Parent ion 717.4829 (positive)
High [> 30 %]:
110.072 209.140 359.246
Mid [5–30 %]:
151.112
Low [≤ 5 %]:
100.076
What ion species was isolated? [2M+H]+
Neutral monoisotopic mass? 358.2369
Candidate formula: C20H30N4O2
Parent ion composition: C40H61N8O4+
Unsaturation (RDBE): 8
Give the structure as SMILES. COC1CC(c2nnc3n2CCC3)N(C(=O)C=C2CCC(C)(C)CC2)C1
Instrument: Bruker timsTOF Pro 2
Which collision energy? 60 eV
CCS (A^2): 275.7
